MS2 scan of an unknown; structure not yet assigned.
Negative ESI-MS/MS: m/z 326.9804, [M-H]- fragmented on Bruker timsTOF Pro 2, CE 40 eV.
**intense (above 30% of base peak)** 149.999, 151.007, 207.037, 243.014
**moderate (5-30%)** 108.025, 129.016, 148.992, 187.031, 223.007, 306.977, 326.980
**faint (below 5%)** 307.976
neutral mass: 327.9885
precursor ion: C13H6ClF2N2O2S-
fragments: 306.977 C13H5ClFN2O2S-; 151.007 C7H4ClN2-
neutral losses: FH (hydrogen fluoride) to 306.977
formula: C13H7ClF2N2O2S
rdbe: 10
groups: aniline nitrogen; nitrile; sulfonamide; benzene ring; aryl fluoride; aryl chloride
smiles: c1(Cl)ccc(NS(=O)(=O)c2ccc(F)cc2F)cc1C#N
